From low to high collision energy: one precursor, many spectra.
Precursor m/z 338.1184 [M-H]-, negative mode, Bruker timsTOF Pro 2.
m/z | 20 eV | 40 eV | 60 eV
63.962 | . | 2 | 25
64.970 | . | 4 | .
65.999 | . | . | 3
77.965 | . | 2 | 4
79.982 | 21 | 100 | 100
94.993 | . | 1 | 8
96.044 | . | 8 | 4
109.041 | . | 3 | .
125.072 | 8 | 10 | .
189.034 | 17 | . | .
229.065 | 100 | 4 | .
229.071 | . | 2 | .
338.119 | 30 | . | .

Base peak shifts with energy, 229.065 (C9H13N2O3S-) first, then 79.982 (H2NO2S-) at the top of the ramp.
Question: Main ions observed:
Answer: 229.065 C9H13N2O3S-, 189.034 C6H9N2O3S-, 125.072 C6H9N2O-, 79.982 H2NO2S-, 63.962 O2S-
Question: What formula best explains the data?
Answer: C15H21N3O4S
Question: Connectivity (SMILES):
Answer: Cc1ccc(C2CCCN2S(=O)(=O)NCc2c(C)noc2C)o1
